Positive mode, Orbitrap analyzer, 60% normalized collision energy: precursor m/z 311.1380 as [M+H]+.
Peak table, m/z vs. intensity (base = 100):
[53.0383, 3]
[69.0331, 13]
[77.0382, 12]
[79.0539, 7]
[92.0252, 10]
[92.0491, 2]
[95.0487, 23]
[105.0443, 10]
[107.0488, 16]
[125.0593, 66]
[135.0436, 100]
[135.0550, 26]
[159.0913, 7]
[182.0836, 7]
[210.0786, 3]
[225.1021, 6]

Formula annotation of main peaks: 135.0550 C7H7N2O+, 135.0436 C8H7O2+, 95.0487 C6H7O+
Composition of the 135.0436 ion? C8H7O2+
Which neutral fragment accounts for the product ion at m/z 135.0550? C11H12O2
What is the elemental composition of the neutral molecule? C18H18N2O3
Note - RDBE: 11
Best-matching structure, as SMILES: COc1cccc(C(=O)N2c3ccccc3NC(=O)CC2C)c1
